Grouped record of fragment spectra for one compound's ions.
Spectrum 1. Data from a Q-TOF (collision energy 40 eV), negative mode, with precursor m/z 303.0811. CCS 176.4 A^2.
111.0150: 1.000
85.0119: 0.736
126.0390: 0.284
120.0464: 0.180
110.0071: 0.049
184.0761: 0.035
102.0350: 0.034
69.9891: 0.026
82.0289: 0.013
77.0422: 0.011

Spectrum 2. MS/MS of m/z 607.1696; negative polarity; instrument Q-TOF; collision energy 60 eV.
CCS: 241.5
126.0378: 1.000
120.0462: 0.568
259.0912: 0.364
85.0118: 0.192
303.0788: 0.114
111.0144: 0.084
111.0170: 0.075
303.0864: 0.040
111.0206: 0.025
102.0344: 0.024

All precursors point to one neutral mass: 304.0884 from 303.0811 as [M-H]-; 304.0884 from 607.1696 as [2M-H]-.
Which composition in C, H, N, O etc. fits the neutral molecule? C15H16N2O3S. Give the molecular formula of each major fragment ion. from the [M-H]- precursor, 126.0390 C6H8NS-; 120.0464 C7H6NO-; 111.0150 C5H5NS-; 110.0071 C5H4NS-; 102.0350 C7H4N-. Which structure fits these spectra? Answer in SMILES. Cc1nc(C)c(CCNC(=O)c2cccc(C(=O)O)c2)s1.
